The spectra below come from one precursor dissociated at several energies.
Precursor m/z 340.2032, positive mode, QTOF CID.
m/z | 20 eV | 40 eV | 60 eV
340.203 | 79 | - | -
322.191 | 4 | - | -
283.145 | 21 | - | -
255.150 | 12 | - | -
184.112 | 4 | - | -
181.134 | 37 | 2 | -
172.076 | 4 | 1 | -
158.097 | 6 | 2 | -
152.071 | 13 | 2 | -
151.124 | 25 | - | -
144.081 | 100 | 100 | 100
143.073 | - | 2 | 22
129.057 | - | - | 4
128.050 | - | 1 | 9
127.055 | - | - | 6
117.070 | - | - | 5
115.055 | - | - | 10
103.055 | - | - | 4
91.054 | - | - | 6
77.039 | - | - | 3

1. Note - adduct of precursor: [M+H]+
2. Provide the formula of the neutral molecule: C20H25N3O2
3. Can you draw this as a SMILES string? Cc1cn(CC(=O)N2CCCC(C(=O)NC3CC3)C2)c2ccccc12
